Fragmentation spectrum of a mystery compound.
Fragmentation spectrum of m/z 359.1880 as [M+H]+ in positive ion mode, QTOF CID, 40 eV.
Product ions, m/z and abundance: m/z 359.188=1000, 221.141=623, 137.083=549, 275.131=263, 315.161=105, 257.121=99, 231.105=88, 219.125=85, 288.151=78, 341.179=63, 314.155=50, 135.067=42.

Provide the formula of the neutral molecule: C19H23FN4O2. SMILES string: Fc1cccc(C2CN(c3nccc(NC4CCCOC4)n3)CCO2)c1.
